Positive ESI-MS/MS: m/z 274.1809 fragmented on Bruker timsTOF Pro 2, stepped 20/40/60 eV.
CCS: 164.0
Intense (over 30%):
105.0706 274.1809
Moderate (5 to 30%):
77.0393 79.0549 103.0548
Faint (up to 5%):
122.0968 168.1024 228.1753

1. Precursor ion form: [M+H]+
2. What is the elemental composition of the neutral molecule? C17H23NO2
3. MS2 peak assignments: 228.1753 C16H22N+; 105.0706 C8H9+; 103.0548 C8H7+; 79.0549 C6H7+; 77.0393 C6H5+
4. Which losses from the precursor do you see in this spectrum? CH2O2 (formic acid (or H2O + CO)) to 228.1753
5. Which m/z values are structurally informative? 77.0393 = phenyl
6. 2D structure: Cc1cccc(CN2C(C(=O)O)CC3CCCCC32)c1
